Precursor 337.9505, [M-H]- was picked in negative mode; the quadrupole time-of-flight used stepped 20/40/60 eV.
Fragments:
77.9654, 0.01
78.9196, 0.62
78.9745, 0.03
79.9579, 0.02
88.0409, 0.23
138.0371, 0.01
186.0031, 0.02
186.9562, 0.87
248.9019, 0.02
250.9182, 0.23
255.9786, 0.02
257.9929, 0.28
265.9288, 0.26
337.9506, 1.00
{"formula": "C10H11BrFNO4S", "smiles": "CC(NS(=O)(=O)Cc1cc(F)ccc1Br)C(=O)O"}
